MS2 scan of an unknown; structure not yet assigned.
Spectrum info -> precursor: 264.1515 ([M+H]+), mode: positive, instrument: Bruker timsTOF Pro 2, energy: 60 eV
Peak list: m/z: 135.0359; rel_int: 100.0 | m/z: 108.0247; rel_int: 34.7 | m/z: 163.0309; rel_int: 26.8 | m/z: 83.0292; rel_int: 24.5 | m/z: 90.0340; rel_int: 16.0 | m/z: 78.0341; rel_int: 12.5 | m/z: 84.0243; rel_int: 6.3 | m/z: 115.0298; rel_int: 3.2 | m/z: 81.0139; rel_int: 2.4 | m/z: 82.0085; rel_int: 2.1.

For [M+H]+ the neutral molecule weighs 264.1515 - 1.0073 = 263.1442.
10 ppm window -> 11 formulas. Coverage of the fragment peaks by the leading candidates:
C11H19F2N3O2 -1.2 ppm, 27%
C14H18FN3O +3.2 ppm, 100%
C13H23ClFNO -3.8 ppm, 45%
C9H21N5O2S +10.0 ppm, 71%
C14H18FN3O is favoured by the fragmentation data (+3.2 ppm; RDBE 7).
Peak-by-peak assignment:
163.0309 C8H4FN2O+, loss of C6H15N
135.0359 C7H4FN2+, loss of C7H15NO
Structure: CC(NC(=O)c1nc2ccccn2c1F)C(C)(C)C (C14H18FN3O).
